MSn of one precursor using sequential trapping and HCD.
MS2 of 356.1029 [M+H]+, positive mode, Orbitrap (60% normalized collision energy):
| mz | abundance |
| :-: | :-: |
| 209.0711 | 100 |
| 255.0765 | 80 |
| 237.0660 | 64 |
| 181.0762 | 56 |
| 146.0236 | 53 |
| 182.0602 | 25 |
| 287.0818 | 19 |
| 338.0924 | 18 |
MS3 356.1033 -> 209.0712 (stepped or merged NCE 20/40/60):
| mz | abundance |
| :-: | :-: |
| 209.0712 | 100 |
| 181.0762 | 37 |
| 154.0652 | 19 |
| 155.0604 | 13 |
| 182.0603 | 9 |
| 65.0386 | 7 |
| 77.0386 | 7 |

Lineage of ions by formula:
C21H14N3O3+ -(C8H5NO2)-> C13H9N2O+
Formula	C21H13N3O3
Class	Benzodiazines
Smiles	O=C1Nc2ccccc2-c2nc3ccccc3c(=O)n2-c2c(O)cccc21
Reported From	Malbranchea circinata
